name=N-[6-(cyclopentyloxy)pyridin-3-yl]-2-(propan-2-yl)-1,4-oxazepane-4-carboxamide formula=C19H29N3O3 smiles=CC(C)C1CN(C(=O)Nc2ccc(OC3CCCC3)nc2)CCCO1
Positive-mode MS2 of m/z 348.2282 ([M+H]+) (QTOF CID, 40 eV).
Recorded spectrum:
intense:
137.0353
moderate:
144.1389; 119.0246
CCS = 197.4
